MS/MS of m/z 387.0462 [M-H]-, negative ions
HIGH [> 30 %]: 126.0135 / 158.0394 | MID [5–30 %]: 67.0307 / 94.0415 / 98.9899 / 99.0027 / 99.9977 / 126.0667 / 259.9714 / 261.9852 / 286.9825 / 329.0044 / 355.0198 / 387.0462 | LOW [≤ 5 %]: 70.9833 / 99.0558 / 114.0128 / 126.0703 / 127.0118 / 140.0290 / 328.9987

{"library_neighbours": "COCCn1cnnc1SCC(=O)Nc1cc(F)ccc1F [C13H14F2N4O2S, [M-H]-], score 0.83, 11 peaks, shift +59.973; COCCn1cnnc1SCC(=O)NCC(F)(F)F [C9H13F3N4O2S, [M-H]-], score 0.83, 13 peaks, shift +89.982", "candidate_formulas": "C11H21N2O7PS2 (+1.8 ppm), C15H18Cl2N4O2S (+1.9 ppm), C11H16ClF6N2O2P (-1.9 ppm), C15H12ClF3N4O3 (-3.9 ppm), C15H15Cl2FN4O3 (+7.6 ppm); 222 CHNOPSFCl formulas within 10 ppm", "formula": "C15H18Cl2N4O2S", "groups": "amide; methoxy; thioether; benzene ring; aryl chloride", "smiles": "C(Cn1cnnc1SCC(=O)NC(C)c1ccc(Cl)cc1Cl)OC", "instrument": "Bruker timsTOF Pro 2", "collision_energy": "stepped 20/40/60 eV", "ccs": "183.6"}
